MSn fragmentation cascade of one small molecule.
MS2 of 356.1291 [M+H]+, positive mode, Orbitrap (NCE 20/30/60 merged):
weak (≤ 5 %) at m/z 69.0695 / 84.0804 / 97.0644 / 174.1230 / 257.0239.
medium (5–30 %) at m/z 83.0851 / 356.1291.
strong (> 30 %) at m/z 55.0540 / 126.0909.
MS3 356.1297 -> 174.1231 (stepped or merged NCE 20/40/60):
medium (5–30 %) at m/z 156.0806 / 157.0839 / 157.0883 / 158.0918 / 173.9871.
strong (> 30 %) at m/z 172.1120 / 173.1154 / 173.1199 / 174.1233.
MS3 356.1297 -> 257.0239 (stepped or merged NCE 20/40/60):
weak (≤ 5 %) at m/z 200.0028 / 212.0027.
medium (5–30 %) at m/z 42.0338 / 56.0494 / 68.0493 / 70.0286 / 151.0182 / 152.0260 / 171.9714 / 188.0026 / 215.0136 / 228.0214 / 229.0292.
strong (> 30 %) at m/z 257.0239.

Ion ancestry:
C17H24Cl2N3O+ -(C6H13N)-> C11H11Cl2N2O+
1. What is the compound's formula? C17H23Cl2N3O
2. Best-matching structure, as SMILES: CC1CCN(C(=O)N2CCN(c3cc(Cl)ccc3Cl)CC2)CC1
